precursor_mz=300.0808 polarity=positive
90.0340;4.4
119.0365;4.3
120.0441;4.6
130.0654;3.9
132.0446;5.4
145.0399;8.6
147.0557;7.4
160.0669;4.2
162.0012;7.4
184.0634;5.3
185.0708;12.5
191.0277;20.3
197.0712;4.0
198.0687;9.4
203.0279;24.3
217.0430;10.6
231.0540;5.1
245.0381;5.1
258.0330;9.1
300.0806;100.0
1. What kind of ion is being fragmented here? [M+H]+
2. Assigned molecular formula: C15H13N3O2S
3. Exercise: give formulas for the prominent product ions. 258.0330 C12H8N3O2S+; 217.0430 C11H9N2OS+; 203.0279 C10H7N2OS+; 191.0277 C9H7N2OS+; 185.0708 C11H9N2O+
4. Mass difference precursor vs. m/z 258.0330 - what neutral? C3H6
5. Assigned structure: C=CCn1c(SCc2ccon2)nc2ccccc2c1=O
6. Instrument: Bruker timsTOF Pro 2
7. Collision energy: 20/40/60 eV combined
8. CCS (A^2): 161.6
